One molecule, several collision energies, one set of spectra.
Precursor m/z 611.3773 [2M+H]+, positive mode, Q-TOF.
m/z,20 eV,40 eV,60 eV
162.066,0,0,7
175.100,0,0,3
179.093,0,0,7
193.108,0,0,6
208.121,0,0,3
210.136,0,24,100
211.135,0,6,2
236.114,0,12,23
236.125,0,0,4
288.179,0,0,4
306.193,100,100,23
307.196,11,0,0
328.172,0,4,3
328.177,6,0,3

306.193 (C15H24N5O2+) is most intense at low collision energy but is overtaken by 210.136 (C9H16N5O+) at high collision energy.
{"fragments": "306.193 C15H24N5O2+, 236.114 C10H14N5O2+, 210.136 C9H16N5O+", "formula": "C15H23N5O2", "smiles": "CC1CC1CC(=O)N1CCC(c2n[nH]c(C(=O)NC)n2)CC1"}
